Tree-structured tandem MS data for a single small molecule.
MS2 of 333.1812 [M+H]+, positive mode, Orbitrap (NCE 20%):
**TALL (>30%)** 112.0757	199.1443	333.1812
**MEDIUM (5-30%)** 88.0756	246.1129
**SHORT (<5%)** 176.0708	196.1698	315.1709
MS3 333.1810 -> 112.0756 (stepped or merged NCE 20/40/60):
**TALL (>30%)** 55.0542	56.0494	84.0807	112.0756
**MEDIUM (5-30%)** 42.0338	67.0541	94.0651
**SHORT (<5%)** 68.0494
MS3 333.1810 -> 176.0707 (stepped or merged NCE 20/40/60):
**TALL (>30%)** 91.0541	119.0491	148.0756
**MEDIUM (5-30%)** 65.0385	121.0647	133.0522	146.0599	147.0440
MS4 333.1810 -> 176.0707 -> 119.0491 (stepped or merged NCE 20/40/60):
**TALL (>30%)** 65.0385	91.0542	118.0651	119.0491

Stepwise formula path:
C18H25N2O4+ -(C12H15NO3)-> C6H10NO+
C18H25N2O4+ -(C8H15NO2)-> C10H10NO2+ -(C2H3NO)-> C8H7O+
From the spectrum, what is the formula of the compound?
C18H24N2O4
What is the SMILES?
O=C(Cc1cccc(O)c1)N1CCC(C(=O)N2CCOCC2)CC1
